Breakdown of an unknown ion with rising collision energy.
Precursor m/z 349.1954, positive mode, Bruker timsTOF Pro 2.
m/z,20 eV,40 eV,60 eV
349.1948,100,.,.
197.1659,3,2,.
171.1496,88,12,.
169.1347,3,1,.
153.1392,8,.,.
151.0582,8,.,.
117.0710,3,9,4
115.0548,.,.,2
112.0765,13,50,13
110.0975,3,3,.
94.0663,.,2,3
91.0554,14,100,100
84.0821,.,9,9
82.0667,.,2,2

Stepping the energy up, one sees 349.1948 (C19H29N2O2S+) lose its lead to 91.0554 (C7H7+).
Question: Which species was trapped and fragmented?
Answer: [M+H]+
Question: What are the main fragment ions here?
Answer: 171.1496 C9H19N2O+, 112.0765 C6H10NO+, 91.0554 C7H7+
Question: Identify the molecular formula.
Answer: C19H28N2O2S
Question: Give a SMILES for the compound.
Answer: CCCNC(=O)C1CCN(C(=O)C(C)SCc2ccccc2)CC1
